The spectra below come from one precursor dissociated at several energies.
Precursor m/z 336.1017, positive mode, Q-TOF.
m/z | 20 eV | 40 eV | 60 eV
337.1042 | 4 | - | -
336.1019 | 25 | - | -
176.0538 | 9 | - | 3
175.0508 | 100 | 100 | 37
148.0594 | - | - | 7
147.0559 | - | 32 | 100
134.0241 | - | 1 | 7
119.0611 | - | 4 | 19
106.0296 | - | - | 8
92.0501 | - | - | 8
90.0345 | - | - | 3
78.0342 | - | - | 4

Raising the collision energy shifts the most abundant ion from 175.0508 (C9H7N2O2+) to 147.0559 (C8H7N2O+).
Question: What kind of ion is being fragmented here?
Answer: [M+H]+
Question: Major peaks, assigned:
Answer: 175.0508 C9H7N2O2+; 147.0559 C8H7N2O+; 119.0611 C7H7N2+
Question: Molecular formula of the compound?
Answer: C15H17N3O4S
Question: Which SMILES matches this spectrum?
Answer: Cn1cc(C(=O)N2CC3CS(=O)(=O)CC3C2)c(-c2ccoc2)n1
